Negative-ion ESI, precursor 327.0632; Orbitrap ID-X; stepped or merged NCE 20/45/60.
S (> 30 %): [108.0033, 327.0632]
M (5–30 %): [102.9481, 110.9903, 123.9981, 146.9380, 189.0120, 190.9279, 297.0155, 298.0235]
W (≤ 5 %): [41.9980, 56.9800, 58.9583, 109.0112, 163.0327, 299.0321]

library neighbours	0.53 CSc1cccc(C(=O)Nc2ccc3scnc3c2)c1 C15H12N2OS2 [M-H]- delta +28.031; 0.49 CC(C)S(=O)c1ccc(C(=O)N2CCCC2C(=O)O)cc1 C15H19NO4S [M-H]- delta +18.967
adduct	[M-H]-
neutral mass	328.0704
formula	C17H16N2OS2
fragments	298.0235 C15H10N2OS2-, 297.0155 C15H9N2OS2-, 189.0120 C9H5N2OS-, 109.0112 C6H5S-, 108.0033 C6H4S-
rdbe	11
groups	amide, thioether, benzene ring, thiazole
smiles	CCSc1cccc(C(=O)Nc2ccc3nc(C)sc3c2)c1
